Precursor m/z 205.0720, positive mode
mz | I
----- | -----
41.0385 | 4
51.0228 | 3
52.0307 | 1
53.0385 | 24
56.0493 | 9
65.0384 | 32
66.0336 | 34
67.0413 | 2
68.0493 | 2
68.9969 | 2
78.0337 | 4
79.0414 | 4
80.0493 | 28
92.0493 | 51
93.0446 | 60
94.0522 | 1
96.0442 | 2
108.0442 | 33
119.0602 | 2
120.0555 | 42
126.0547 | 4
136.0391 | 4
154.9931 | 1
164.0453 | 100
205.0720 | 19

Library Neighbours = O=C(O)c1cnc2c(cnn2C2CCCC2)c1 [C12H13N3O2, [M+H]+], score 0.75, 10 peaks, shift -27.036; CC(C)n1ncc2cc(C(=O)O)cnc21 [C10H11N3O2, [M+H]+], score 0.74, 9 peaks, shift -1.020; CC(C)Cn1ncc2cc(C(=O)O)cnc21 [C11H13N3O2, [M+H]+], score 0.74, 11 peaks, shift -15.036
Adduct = [M+H]+
Neutral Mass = 204.0647
Candidate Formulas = C9H8N4O2 (0.0 ppm), C9H16OS2 (+2.3 ppm), C6H12ClF3N2 (+3.0 ppm), C4H11F3N4S (-4.5 ppm)
Formula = C9H8N4O2
Fragments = 80.0493 C5H6N+; 79.0414 C5H5N+; 78.0337 C5H4N+
Smiles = Cc1nn(-c2cccnc2)nc1C(=O)O
Instrument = Orbitrap ID-X, MSn scans merged into one pseudo-MS2
Collision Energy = NCE 15/20/40/60 merged
